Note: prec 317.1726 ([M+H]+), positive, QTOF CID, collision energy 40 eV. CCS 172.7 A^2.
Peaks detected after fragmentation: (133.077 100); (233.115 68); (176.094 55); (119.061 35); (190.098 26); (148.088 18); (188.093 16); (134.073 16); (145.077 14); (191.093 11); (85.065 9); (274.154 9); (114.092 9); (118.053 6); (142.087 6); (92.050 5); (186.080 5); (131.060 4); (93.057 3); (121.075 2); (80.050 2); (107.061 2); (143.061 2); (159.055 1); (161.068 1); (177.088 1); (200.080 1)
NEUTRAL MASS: 316.1648
PRECURSOR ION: C15H21N6O2+
FRAGMENTS: 233.115 C10H13N6O+; 176.094 C8H10N5+; 133.077 C8H9N2+
FORMULA: C15H20N6O2
RDBE: 9
GROUPS: amide, benzene ring
SMILES: Cn1nnnc1-c1cccc(NC(=O)CNC(=O)C(C)(C)C)c1
